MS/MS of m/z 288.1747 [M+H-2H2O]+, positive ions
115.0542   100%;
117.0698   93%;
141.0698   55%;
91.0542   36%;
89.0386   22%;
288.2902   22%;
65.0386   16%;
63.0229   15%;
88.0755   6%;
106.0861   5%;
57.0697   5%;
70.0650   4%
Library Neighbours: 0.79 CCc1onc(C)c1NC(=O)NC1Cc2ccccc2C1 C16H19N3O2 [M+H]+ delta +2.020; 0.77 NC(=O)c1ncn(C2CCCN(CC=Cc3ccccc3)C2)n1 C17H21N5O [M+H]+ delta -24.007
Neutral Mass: 323.1885
Formula: C21H25NO2
Precursor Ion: C21H22N+
Name: piperidolate
Smiles: CCN1CCCC(OC(=O)C(c2ccccc2)c2ccccc2)C1
Instrument: Orbitrap ID-X, MSn scans merged into one pseudo-MS2
Collision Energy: NCE 20/40/45/60 merged
